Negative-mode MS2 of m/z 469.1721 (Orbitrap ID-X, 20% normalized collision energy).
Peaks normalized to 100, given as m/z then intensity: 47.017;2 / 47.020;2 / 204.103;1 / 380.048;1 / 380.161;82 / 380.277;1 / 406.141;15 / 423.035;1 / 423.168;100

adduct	[M+HCOO]-
neutral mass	424.1747
formula	C22H24N4O5
neutral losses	CH2O2 (formic acid from the adduct) to 423.168
rdbe	13
groups	amide, lactam, imide, methoxy, urea, benzene ring
smiles	C(=O)(Nc1cccc(C(=O)NC(N)=O)c1)C1CCC(=O)N(C)C1c1ccc(OC)cc1
